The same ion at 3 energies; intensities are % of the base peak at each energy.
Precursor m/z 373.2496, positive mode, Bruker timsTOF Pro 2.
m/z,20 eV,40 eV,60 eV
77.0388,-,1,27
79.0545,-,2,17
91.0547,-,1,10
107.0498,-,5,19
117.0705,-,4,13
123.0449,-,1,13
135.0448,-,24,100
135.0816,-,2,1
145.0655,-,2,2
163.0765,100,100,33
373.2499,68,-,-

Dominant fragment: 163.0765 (C10H11O2+) at low energy, 135.0448 (C8H7O2+) at high energy.
ADDUCT: [M+H]+
FRAGMENTS: 163.0765 C10H11O2+, 135.0448 C8H7O2+, 123.0449 C7H7O2+, 117.0705 C9H9+, 107.0498 C7H7O+, 91.0547 C7H7+, 79.0545 C6H7+, 77.0388 C6H5+
FORMULA: C22H32N2O3
SMILES: O=C(C1CCCCC1)N1CCC(NCc2cccc3c2OCCCO3)CC1
